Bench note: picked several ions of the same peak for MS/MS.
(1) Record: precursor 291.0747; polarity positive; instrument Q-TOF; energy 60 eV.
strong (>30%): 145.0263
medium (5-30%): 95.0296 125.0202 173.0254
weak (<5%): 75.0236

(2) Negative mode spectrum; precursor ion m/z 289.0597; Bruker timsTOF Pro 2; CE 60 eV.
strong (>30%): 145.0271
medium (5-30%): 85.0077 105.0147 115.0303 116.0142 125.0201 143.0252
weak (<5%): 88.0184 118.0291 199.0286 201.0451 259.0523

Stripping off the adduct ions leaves 290.0674 from 291.0747 as [M+H]+; 290.0670 from 289.0597 as [M-H]-.
1. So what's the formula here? C15H9F3N2O
2. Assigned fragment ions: from the [M-H]- precursor, 145.0271 C7H4F3-; 143.0252 C8H3N2O-; 115.0303 C7H3N2-; 105.0147 C7H2F-; 85.0077 C7H-
3. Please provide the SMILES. c1(C(F)(F)F)ccc(C(=O)Nc2cccc(C#N)c2)cc1
